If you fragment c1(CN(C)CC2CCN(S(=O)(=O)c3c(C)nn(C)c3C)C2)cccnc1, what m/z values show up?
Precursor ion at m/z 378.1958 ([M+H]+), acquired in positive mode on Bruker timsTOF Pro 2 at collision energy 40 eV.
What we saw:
peakList = [(82.0657, 5), (84.0814, 4), (92.0503, 43), (94.0658, 79), (96.0816, 4), (109.0769, 4), (111.0922, 6), (125.0715, 6), (135.0921, 12), (173.0385, 100), (175.0538, 15), (202.1345, 12), (242.0962, 8), (254.0965, 3), (285.1385, 7)]
Collision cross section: 186.3
